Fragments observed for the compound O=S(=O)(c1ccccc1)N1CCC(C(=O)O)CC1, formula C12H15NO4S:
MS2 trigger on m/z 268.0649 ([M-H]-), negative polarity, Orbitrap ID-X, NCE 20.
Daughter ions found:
Peak m/z	268.0640	224.0743	156.0118	141.0011
Intensity	1.000	0.979	0.097	0.284
